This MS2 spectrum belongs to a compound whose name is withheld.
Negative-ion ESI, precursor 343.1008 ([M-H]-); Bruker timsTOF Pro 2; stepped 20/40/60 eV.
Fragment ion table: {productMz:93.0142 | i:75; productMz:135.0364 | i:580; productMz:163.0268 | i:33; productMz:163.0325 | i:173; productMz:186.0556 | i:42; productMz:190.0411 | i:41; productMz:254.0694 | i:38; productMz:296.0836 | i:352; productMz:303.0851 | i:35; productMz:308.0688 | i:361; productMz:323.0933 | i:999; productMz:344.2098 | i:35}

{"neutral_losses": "FH (hydrogen fluoride) to 323.0933", "formula": "C17H14F2N4O2", "smiles": "COc1ccc(-c2nc(CNC(=O)c3ccc(F)cc3F)n[nH]2)cc1"}
